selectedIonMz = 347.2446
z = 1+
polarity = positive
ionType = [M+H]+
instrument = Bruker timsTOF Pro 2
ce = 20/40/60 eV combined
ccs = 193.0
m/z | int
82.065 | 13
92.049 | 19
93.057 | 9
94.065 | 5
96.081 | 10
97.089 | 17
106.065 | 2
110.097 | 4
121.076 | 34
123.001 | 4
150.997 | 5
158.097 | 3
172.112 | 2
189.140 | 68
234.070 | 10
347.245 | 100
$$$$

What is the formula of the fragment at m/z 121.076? C7H9N2+
Which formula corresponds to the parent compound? C19H30N4O2
Substructure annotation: methoxy, secondary amine, tertiary amine, carbamate, pyridine, piperidine
Propose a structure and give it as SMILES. COC(=O)N1CCC(NC2CCN(Cc3ccccn3)CC2C)CC1
What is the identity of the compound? methyl 4-({3-methyl-1-[(pyridin-2-yl)methyl]piperidin-4-yl}amino)piperidine-1-carboxylate
